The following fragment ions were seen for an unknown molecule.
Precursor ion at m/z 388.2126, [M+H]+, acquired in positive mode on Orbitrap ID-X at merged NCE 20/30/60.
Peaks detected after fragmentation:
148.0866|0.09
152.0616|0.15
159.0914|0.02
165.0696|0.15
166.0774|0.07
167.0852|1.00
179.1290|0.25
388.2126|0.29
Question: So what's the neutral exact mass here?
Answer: 387.2059
Question: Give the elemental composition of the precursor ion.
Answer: C23H26N5O+
Question: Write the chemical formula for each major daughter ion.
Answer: 179.1290 C9H15N4+, 167.0852 C13H11+, 165.0696 C13H9+
Question: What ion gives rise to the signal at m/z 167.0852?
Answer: C13H11+
Question: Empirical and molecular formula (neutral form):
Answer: C23H25N5O
Question: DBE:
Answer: 14
Question: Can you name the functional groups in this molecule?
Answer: urea; benzene ring
Question: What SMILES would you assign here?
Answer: Cc1ccc(N2CC(N(C)C(=O)NC(c3ccccc3)c3ccccc3)C2)nn1
